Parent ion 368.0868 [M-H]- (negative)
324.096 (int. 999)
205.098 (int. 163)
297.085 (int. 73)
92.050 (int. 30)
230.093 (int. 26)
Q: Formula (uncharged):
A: C16H14F3N3O4
Q: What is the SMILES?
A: O=C(O)c1cnn(-c2ccc(C(=O)N3CCOCC3)cc2)c1C(F)(F)F
Q: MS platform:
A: Bruker timsTOF Pro 2
Q: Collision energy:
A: 20/40/60 eV combined
Q: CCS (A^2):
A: 202.5
